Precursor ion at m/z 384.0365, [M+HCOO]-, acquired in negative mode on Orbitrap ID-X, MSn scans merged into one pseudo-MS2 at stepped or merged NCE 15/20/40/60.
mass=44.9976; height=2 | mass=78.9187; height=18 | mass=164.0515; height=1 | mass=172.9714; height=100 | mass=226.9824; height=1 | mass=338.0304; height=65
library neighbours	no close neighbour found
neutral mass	339.0383
formula	C14H15BrFN3O
fragments	338.0304 C14H14BrFN3O-, 172.9714 C5H6BrN2-, 78.9187 Br-
diagnostic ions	78.9187 = bromide
smiles	Cc1nn(CCC(=O)Nc2ccc(F)cc2)c(C)c1Br
